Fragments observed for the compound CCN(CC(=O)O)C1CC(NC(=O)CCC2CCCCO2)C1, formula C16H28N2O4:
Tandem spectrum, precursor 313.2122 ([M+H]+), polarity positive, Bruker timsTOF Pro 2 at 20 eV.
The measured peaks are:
313.212 [1.000](C16H29N2O4+) 210.149 [0.799](C12H20NO2+) 141.091 [0.515](C8H13O2+) 156.102 [0.197](C8H14NO2+) 123.081 [0.097](C8H11O+) 173.128 [0.063](C8H17N2O2+)
